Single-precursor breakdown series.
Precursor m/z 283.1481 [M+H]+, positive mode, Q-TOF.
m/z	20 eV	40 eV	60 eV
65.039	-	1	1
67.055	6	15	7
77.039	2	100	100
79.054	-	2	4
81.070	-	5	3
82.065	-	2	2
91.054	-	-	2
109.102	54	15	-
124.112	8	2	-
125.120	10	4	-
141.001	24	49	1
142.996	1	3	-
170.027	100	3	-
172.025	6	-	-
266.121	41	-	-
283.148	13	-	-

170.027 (C7H8NO2S+) dominates at low energy and 77.039 (C6H5+) at high energy.
1. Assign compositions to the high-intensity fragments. 266.121 C14H20NO2S+, 170.027 C7H8NO2S+, 141.001 C6H5O2S+, 125.120 C8H15N+, 109.102 C8H13+, 77.039 C6H5+, 67.055 C5H7+
2. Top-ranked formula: C14H22N2O2S
3. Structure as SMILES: NC1(CNS(=O)(=O)c2ccccc2)CCCCCC1
